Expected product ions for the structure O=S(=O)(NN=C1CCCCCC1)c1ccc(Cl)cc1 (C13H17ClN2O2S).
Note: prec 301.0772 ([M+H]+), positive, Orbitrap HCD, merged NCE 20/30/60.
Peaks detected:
# major
301.0773	125.1068	111.1038
# moderate
126.1147	81.0695	95.0851	98.0834	67.0539
